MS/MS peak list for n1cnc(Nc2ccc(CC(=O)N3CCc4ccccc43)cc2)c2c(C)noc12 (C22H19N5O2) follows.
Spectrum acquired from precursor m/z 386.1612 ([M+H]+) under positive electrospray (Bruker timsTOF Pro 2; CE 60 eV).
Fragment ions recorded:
107.025: 42; 118.066: 64 <C8H8N+>
120.081: 100 <C8H10N+>; 131.061: 23 <C8H7N2+>
132.045: 27 <C8H6NO+>; 154.053: 19 <C10H6N2+>
155.061: 43 <C10H7N2+>; 169.077: 94
198.068: 31; 212.083: 22
225.078: 28 <C12H9N4O+>; 239.093: 28 <C13H11N4O+>
Collision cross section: 202.8
